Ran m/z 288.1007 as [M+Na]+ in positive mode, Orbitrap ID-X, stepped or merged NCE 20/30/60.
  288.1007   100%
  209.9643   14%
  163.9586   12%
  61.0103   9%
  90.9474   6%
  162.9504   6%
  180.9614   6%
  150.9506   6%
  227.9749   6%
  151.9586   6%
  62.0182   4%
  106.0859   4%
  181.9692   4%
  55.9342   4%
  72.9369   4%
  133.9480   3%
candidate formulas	C14H16FNO3 (+0.2 ppm), C10H15N7S (+1.9 ppm), C11H17F2NO4 (-4.1 ppm); 10 CHNOPSFCl formulas within 5 ppm
formula	C14H16FNO3
precursor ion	C14H16FNNaO3+
smiles	Cc1ccc(C(=O)N2CCC(C)(C(=O)O)C2)c(F)c1
